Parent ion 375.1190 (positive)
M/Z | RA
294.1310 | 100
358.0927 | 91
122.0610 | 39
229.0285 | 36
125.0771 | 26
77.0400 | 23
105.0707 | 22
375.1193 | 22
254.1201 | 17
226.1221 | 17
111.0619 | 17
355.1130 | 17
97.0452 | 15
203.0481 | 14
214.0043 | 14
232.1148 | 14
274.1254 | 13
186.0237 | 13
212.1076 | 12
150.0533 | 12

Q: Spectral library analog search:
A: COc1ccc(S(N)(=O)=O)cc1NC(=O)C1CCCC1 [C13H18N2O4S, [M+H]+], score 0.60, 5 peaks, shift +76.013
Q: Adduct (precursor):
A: [M+H]+
Q: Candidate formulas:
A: C16H20F2N2O4S (+1.4 ppm), C16H23FN2O3S2 (-4.5 ppm), C15H23Cl2F3N2O (-6.0 ppm), C17H21F2O5P (+6.0 ppm), C11H18F4N6O2S (-8.2 ppm); 139 CHNOPSFCl formulas within 10 ppm
Q: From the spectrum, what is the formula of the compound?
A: C16H20F2N2O4S
Q: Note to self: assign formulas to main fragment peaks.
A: 358.0927 C16H18F2NO4S+, 294.1310 C16H18F2NO2+, 226.1221 C15H16NO+
Q: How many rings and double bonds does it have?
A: 7
Q: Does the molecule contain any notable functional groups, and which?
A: amide, methoxy, sulfonamide, benzene ring
Q: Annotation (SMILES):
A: COc1ccc(S(N)(=O)=O)cc1NC(=O)CC12CCCCC1C2(F)F
Q: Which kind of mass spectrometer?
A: Bruker timsTOF Pro 2
Q: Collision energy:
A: 20/40/60 eV combined
Q: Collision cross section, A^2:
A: 192.1
